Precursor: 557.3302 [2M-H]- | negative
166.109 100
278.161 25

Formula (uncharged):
C13H21N5O2
Instrument:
Bruker timsTOF Pro 2
CE:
60 eV
Collision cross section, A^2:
232.7
